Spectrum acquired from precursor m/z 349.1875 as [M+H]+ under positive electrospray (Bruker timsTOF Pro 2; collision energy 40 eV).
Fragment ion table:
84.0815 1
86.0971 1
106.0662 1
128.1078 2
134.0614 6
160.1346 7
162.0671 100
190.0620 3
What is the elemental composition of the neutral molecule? C17H24N4O4
Which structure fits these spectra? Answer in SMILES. COCC1CN(C(=O)Cc2c(C)[nH]c3ccnn3c2=O)CC(C)(C)O1
